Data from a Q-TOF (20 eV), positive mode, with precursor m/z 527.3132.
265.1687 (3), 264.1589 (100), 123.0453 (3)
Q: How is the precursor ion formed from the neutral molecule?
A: [2M+H]+
Q: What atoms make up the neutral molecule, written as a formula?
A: C15H21NO3
Q: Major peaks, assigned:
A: 264.1589 C15H22NO3+
Q: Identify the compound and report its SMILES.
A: O=C(CC1CCCCC1)NCc1cc(O)cc(O)c1
